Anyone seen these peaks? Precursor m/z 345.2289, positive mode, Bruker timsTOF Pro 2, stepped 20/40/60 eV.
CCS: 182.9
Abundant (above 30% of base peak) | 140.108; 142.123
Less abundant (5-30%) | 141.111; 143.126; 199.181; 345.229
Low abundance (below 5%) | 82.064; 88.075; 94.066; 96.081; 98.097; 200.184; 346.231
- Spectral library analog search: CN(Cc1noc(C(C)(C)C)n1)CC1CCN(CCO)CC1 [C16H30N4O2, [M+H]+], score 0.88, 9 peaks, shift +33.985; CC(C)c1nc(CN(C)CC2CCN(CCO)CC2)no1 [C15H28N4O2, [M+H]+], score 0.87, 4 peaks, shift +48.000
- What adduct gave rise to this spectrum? [M+H]+
- Possible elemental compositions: C19H28N4O2 (+1.2 ppm), C16H32ClF3N2 (+2.9 ppm), C17H33N2O3P (-3.6 ppm), C12H25FN10O (+5.6 ppm); 23 CHNOPSFCl formulas within 10 ppm
- Predicted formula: C19H28N4O2
- Precursor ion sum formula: C19H29N4O2+
- Note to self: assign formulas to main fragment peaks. 199.181 C11H23N2O+, 142.123 C8H16NO+, 140.108 C8H14NO+, 98.097 C6H12N+
- Precursor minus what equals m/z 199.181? C8H6N2O
- Predicted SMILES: CC(c1nnc(-c2ccccc2)o1)N(C)CC1CCN(CCO)CC1
